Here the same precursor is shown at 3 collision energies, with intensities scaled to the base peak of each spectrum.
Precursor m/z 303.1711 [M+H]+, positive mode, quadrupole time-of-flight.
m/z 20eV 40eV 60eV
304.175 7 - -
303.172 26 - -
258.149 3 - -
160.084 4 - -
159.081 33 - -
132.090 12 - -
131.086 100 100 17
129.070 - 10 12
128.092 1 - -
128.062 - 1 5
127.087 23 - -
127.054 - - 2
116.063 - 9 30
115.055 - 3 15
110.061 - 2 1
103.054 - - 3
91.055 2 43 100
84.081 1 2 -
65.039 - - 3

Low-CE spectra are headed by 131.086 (C10H11+); high-CE spectra are headed by 91.055 (C7H7+).
fragments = 159.081 C11H11O+, 131.086 C10H11+, 129.070 C10H9+, 127.087 C6H11N2O+, 116.063 C9H8+, 115.055 C9H7+, 91.055 C7H7+
formula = C17H22N2O3
smiles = C1N(C(=O)C2(c3ccccc3C)CC2)CCCC1(O)C(N)=O
